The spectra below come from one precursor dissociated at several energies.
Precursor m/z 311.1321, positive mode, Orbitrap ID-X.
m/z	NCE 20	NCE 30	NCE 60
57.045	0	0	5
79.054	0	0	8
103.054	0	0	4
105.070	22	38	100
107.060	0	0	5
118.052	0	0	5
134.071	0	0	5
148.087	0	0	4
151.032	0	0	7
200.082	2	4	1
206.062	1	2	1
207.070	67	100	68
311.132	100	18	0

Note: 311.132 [C17H19N4S+] is the top peak at low CE, replaced by 105.070 [C8H9+] once the energy is high.
{"adduct": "[M+H]+", "formula": "C17H18N4S", "smiles": "Cc1ccc(CSc2nnc(-c3ccc(N)cc3)n2C)cc1", "name": "4-{4-methyl-5-[(4-methylbenzyl)sulfanyl]-4H-1,2,4-triazol-3-yl}aniline"}
